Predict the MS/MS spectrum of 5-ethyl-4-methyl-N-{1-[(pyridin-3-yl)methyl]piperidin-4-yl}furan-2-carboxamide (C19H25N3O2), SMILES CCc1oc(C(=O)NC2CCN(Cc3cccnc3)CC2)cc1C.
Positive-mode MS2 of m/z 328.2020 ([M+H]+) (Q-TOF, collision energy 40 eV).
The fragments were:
80.050	4	C5H6N+
81.070	2	C6H9+
82.065	58	C5H8N+
92.050	100	C6H6N+
94.066	70	C6H8N+
121.077	5	C7H9N2+
132.082	3	C9H10N+
137.060	69	C8H9O2+
146.097	4	C10H12N+
154.087	13	C8H12NO2+
173.109	2	C11H13N2+
175.124	55	C11H15N2+
CCS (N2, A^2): 185.6
